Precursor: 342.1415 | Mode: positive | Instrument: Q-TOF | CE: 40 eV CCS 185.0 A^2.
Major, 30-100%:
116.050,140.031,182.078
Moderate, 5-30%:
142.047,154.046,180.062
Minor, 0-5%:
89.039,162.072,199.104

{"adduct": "[M+H]+", "formula": "C19H17F2N3O", "smiles": "N#Cc1ccc(CC(=O)NC2CCN(c3ccc(F)cc3F)C2)cc1"}
